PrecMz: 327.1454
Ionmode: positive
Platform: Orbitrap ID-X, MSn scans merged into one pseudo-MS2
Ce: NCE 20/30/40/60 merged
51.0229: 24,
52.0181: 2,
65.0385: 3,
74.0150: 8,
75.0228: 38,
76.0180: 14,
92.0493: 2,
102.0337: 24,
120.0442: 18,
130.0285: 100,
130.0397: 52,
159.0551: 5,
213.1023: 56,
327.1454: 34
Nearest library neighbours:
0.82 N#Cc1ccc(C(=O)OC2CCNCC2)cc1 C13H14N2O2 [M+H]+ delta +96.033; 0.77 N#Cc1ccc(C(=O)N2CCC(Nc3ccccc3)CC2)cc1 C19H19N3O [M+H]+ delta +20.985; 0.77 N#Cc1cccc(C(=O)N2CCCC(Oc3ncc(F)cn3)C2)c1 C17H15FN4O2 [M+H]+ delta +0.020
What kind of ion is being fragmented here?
[M+H]+
Formulas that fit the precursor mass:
C17H18N4O3 (+0.7 ppm), C14H22ClF3N2O (+2.6 ppm), C12H19ClN8O (+3.3 ppm); 24 CHNOPSFCl formulas within 5 ppm
Write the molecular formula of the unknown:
C17H18N4O3
Name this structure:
4-{3-[(3-METHYL-1,2,4-OXADIAZOL-5-YL)METHOXY]PIPERIDINE-1-CARBONYL}BENZONITRILE
Write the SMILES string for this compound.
Cc1noc(COC2CCCN(C(=O)c3ccc(C#N)cc3)C2)n1
